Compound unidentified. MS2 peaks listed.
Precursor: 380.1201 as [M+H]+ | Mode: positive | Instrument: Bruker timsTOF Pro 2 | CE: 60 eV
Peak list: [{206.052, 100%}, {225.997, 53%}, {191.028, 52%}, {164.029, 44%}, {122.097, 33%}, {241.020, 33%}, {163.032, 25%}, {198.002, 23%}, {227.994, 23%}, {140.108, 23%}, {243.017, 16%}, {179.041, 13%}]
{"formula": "C18H22ClN3O2S", "groups": "amide; methoxy; secondary amine; benzene ring; piperidine; thiazole; aryl chloride", "smiles": "COc1ccc(-c2csc(NC(=O)CCC3CCNCC3)n2)cc1Cl"}
